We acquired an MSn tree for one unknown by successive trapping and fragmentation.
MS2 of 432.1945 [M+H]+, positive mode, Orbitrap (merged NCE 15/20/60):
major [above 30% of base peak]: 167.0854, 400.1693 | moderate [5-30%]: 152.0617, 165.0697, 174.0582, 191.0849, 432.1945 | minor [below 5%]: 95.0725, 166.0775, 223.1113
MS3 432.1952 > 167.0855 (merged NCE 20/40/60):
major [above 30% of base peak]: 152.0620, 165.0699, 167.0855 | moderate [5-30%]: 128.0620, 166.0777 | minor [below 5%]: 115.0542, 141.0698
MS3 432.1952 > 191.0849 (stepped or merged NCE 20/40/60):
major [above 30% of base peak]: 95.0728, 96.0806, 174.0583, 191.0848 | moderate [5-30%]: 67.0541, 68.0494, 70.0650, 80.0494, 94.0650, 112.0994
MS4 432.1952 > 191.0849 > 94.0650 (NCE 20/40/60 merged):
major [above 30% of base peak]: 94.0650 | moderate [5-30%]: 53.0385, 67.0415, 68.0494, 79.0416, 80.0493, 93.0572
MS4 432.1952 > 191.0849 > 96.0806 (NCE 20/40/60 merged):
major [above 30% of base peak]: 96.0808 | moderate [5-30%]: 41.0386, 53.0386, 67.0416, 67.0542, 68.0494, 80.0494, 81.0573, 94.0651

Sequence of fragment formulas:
C22H30N3O4S+ -(C9H19N3O4S)-> C13H11+
C22H30N3O4S+ -(C15H15NO2)-> C7H15N2O2S+ -(CH7NO2S)-> C6H8N+
C22H30N3O4S+ -(C15H15NO2)-> C7H15N2O2S+ -(CH5NO2S)-> C6H10N+
FORMULA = C22H29N3O4S
SMILES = COC1(CNC(=O)NC(c2ccccc2)c2ccccc2)CCN(S(C)(=O)=O)CC1
